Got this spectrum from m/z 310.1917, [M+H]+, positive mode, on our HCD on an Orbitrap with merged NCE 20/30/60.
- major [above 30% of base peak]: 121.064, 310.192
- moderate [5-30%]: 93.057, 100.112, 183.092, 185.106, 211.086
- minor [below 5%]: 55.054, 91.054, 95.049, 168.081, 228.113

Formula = C19H23N3O
Smiles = O=C(Nc1ccc(Nc2ccccc2)cc1)NC1CCCCC1
